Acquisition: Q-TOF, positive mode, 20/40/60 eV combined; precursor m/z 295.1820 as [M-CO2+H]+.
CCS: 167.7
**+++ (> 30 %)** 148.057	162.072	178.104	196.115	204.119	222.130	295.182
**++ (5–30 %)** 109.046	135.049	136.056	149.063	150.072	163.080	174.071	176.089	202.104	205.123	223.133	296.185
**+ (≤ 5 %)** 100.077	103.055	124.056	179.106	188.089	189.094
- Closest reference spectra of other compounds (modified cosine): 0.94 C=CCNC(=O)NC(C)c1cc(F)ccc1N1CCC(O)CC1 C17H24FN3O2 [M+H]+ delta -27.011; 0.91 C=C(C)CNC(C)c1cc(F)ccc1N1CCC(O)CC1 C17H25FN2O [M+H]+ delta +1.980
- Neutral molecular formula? C17H23FN2O4
- Product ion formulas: 222.130 C13H17FNO+, 204.119 C13H15FN+, 178.104 C11H13FN+
- Rings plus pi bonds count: 7
- In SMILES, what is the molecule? C1CN(c2ccc(F)cc2C(C)NC(=O)C(C)C(=O)O)CCC1O
